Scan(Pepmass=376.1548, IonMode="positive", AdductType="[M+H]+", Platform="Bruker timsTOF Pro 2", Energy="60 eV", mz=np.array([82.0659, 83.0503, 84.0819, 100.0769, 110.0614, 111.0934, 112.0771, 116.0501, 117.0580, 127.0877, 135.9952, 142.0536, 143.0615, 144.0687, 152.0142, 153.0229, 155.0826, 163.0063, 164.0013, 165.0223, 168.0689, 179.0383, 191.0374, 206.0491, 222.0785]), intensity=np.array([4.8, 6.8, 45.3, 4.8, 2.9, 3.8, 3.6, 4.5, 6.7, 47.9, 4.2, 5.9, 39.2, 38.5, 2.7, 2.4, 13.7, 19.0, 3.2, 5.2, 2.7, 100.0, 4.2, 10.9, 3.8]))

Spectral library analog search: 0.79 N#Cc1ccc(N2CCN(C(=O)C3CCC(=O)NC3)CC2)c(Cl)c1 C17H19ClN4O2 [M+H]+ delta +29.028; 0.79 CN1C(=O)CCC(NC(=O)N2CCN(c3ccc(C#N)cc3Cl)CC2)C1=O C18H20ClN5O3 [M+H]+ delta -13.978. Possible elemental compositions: C18H22ClN5O2 (+3.5 ppm), C18H21F4NO3 (+4.7 ppm), C16H23F6NS (+5.3 ppm), C21H18FN5O (-5.4 ppm); 89 CHNOPSFCl formulas within 10 ppm. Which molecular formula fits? C18H22ClN5O2. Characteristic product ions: 84.0819 = tetrahydropyridinium (piperidine type). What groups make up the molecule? lactam, aniline nitrogen, nitrile, urea, benzene ring, piperazine, aryl chloride. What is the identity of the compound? 4-(2-chloro-4-cyanophenyl)-N-(4-methyl-2-oxopiperidin-3-yl)piperazine-1-carboxamide. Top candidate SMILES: CC1CCNC(=O)C1NC(=O)N1CCN(c2ccc(C#N)cc2Cl)CC1.
